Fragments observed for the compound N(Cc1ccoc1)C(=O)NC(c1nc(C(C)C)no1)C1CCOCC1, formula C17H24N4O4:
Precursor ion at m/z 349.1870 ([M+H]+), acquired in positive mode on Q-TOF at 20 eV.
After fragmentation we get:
ABUNDANT	114.092 [C6H12NO+], 226.156 [C11H20N3O2+]
LESS ABUNDANT	81.034 [C5H5O+], 97.065 [C6H9O+]
LOW ABUNDANCE	98.062 [C5H8NO+], 252.135 [C12H18N3O3+], 349.188 [C17H25N4O4+]
